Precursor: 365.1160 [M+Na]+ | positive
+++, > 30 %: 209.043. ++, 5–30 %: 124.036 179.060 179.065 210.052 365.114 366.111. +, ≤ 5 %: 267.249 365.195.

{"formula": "C16H18N6OS", "fragments": "210.052 C9H7N4NaO+, 209.043 C9H6N4NaO+", "rdbe": "11", "smiles": "Cc1cnc(C(C)CNC(=O)Nc2ccc(-n3cccn3)nc2)s1", "name": "3-[2-(5-methyl-1,3-thiazol-2-yl)propyl]-1-[6-(1H-pyrazol-1-yl)pyridin-3-yl]urea", "instrument": "Bruker timsTOF Pro 2", "collision_energy": "20 eV", "ccs": "194.9"}
